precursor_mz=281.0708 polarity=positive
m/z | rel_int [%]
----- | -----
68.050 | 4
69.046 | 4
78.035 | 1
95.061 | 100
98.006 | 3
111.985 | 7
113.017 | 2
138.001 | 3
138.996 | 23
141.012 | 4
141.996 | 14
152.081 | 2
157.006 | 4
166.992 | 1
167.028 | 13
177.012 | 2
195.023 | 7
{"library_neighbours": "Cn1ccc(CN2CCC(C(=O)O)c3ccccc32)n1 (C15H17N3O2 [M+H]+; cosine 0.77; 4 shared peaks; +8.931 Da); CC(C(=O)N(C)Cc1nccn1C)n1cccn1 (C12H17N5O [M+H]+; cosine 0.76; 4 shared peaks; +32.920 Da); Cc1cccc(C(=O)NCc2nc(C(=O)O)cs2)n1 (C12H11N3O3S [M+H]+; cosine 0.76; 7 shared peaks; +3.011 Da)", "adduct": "[M+H]+", "formula": "C11H12N4O3S", "precursor_ion": "C11H13N4O3S+", "fragments": "167.028 C7H7N2OS+, 141.996 C5H4NO2S+, 138.996 C5H3N2OS+, 111.985 C4H2NOS+, 95.061 C5H7N2+", "smiles": "C(=O)(NCc1nc(C(=O)O)cs1)C(C)n1cccn1", "name": "2-{[2-(1H-pyrazol-1-yl)propanamido]methyl}-1,3-thiazole-4-carboxylic acid", "instrument": "Bruker timsTOF Pro 2", "collision_energy": "40 eV", "ccs": "154.1"}
